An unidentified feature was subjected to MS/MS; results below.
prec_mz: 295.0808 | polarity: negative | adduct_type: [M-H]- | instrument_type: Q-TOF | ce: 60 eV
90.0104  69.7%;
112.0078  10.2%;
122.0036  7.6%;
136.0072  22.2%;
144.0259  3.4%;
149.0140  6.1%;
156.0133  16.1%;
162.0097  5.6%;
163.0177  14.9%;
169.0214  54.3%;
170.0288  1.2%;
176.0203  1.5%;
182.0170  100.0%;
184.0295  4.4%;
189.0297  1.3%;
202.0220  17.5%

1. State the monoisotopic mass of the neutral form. 296.0874
2. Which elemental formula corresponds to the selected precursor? C16H9F2N4-
3. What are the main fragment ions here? 202.0220 C10H2F2N3-; 182.0170 C10HFN3-; 169.0214 C10H2FN2-; 163.0177 C10HN3-; 156.0133 C9HFN2-
4. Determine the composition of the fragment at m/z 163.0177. C10HN3-
5. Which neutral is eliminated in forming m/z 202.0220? C6H7N
6. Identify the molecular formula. C16H10F2N4
7. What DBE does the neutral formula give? 13
8. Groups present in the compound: nitrile; benzene ring; pyridine; aryl fluoride
9. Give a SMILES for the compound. N#Cc1cnc2c(F)cc(F)cc2c1NCc1cccnc1
